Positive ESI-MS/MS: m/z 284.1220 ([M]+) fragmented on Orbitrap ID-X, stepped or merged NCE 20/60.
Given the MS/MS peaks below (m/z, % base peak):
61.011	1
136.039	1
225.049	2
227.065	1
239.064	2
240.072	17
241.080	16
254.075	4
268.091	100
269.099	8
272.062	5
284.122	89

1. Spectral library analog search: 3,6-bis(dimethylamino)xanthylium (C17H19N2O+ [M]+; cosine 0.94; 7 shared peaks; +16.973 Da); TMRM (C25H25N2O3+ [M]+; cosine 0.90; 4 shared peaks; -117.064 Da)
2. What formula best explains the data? C16H18N3S+
3. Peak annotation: 269.099 C15H15N3S+; 268.091 C15H14N3S+; 254.075 C14H12N3S+; 241.080 C14H13N2S+; 240.072 C14H12N2S+
4. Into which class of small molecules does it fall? Benzothiazines
5. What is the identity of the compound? 3-N,3-N,7-N,7-N-tetramethylphenothiazin-5-ium-3,7-diamine
6. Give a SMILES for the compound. CN(C)c1ccc2nc3ccc(=[N+](C)C)cc-3sc2c1
